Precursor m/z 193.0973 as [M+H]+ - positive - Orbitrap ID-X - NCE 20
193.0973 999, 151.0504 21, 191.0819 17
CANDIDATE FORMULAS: C10H12N2O2 (+0.8 ppm)
FORMULA: C10H12N2O2
SMILES: O=C(O)c1ccc(N2CCCC2)nc1
